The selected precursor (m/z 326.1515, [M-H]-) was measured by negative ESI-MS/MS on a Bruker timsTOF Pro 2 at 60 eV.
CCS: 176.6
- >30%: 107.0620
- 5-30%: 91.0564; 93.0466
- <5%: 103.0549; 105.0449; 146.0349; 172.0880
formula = C18H21N3O3
smiles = CCN(C(=O)c1cnc2n1CCC2)C(Cc1ccccc1)C(=O)O
